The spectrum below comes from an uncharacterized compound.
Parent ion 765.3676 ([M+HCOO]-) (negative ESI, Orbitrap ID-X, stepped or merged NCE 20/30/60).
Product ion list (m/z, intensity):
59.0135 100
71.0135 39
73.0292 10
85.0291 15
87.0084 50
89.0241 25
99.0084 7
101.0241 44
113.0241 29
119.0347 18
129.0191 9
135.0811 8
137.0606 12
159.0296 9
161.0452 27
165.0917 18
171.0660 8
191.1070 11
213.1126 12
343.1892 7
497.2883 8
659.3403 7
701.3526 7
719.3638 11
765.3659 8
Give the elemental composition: C38H56O13. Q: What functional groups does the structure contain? ester, ketone, alcohol, glycoside, steroid-type tetracycle. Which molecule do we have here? Arvenin I. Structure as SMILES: CC(=O)OC(C)(C)C=CC(=O)C(C)(O)C1C(O)CC2(C)C3CC=C4C(CC(OC5OC(CO)C(O)C(O)C5O)C(=O)C4(C)C)C3(C)C(=O)CC12C. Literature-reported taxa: Citrullus colocynthis, Iberis umbellata.
